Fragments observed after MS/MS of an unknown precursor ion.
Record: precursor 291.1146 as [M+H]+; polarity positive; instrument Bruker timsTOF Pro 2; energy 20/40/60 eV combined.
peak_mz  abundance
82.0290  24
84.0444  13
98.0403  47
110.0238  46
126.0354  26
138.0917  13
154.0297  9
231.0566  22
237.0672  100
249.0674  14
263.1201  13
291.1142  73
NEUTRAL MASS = 290.1067
PRECURSOR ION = C15H16FN2O3+
FRAGMENTS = 237.0672 C11H10FN2O3+; 126.0354 C6H5FNO+; 110.0238 C5H4NO2+; 98.0403 C5H5FN+; 82.0290 C4H4NO+
FORMULA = C15H15FN2O3
RDBE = 9
GROUPS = amide, benzene ring, aryl fluoride
SMILES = Cc1cc(C(=O)Nc2ccc(F)cc2OCC2CC2)on1
NAME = N-[2-(cyclopropylmethoxy)-4-fluorophenyl]-3-methyl-1,2-oxazole-5-carboxamide
